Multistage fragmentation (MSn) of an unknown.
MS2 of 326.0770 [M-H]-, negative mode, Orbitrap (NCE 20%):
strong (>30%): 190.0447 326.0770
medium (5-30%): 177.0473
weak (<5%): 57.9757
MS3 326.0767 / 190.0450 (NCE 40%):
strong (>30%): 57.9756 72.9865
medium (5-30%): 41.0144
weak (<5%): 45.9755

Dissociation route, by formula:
C17H13FN3OS-, minus C8H5FO gives C9H8N3S-
formula: C17H14FN3OS
smiles: Cc1ccccc1-c1nnc(NC(=O)Cc2ccc(F)cc2)s1
